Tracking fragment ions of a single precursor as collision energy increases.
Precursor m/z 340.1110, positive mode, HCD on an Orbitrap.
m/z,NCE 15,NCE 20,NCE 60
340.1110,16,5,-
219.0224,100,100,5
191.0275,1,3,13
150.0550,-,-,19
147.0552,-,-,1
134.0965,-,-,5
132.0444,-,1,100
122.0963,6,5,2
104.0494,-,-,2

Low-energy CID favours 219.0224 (C10H7N2O2S+), whereas high-energy CID favours 132.0444 (C8H6NO+).
Q: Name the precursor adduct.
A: [M+H]+
Q: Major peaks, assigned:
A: 219.0224 C10H7N2O2S+; 191.0275 C9H7N2OS+; 132.0444 C8H6NO+
Q: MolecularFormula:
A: C18H17N3O2S
Q: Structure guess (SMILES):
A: Cc1cccc(C)c1NC(=O)CSc1nc(=O)c2ccccc2[nH]1
